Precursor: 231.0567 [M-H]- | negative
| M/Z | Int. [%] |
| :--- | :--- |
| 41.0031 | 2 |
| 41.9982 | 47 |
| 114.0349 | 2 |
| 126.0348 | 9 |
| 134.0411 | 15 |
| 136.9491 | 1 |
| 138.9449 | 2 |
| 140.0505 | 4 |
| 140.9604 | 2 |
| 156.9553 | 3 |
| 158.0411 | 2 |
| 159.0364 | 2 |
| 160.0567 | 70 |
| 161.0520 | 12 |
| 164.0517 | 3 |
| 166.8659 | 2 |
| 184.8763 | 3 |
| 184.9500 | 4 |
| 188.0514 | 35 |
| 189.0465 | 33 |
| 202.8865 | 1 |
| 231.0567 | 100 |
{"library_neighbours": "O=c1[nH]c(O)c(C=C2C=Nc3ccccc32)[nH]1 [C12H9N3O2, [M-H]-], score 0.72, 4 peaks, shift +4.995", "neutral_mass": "232.0648", "formula": "C12H9FN2O2", "fragments": "189.0465 C10H6FN2O-; 188.0514 C11H7FNO-; 161.0520 C9H6FN2-; 160.0567 C10H7FN-; 140.0505 C10H6N-; 134.0411 C8H5FN-; 126.0348 C9H4N-; 41.9982 CNO-", "rdbe": "9", "class": "Indoles", "groups": "imide, benzene ring, indole, aryl fluoride", "smiles": "O=C1CC(c2c[nH]c3ccc(F)cc23)C(=O)N1", "instrument": "Orbitrap ID-X, MSn scans merged into one pseudo-MS2", "collision_energy": "NCE 20/30/40/60 merged"}
